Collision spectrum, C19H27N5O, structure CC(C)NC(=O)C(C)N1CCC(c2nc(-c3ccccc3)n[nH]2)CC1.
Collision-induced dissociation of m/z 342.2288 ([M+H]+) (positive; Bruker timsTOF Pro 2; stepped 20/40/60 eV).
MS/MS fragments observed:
m/z = 110.0970, int = 0.11
m/z = 184.0877, int = 0.04
m/z = 198.1035, int = 0.29
m/z = 212.1195, int = 0.10
m/z = 255.1617, int = 1.00
m/z = 342.2304, int = 0.65
